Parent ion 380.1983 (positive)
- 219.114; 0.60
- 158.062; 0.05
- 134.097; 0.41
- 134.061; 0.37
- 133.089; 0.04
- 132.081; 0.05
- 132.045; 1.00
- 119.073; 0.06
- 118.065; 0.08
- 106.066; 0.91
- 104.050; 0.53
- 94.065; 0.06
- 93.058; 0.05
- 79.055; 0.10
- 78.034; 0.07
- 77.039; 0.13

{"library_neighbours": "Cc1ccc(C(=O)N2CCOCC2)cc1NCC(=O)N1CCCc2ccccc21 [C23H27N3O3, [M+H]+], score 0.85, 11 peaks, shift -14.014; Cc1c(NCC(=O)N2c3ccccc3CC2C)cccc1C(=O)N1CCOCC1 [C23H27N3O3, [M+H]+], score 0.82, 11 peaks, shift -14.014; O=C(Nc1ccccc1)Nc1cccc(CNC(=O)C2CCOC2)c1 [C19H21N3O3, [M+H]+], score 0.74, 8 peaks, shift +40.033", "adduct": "[M+H]+", "formula": "C22H25N3O3", "smiles": "CC1Cc2ccccc2N1C(=O)CNc1cccc(C(=O)N2CCOCC2)c1", "instrument": "Bruker timsTOF Pro 2", "collision_energy": "60 eV", "ccs": "192.5"}
